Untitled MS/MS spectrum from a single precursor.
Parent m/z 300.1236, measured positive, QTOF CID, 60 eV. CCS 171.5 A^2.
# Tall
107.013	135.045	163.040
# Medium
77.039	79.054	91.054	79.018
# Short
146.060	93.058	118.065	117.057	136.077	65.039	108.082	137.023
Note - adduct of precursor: [M+H]+. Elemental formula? C17H17NO4. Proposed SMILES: CCc1cc(O)ccc1NC(=O)c1ccc2c(c1)OCCO2. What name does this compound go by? N-(2-ethyl-4-hydroxyphenyl)-2,3-dihydro-1,4-benzodioxine-6-carboxamide.
